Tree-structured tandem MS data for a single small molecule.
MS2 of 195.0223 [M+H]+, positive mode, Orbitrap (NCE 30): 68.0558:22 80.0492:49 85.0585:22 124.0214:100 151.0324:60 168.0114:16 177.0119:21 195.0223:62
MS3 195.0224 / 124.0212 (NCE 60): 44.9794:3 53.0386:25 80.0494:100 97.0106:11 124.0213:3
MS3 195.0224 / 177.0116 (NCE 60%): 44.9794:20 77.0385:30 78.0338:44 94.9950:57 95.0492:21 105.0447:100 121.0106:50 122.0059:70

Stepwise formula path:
C8H7N2O2S+, minus H2O gives C8H5N2OS+
FORMULA: C8H6N2O2S
NAME: 5-(1H-Pyrazol-4-yl)thiophene-2-carboxylic Acid
SMILES: O=C(O)c1ccc(-c2cn[nH]c2)s1
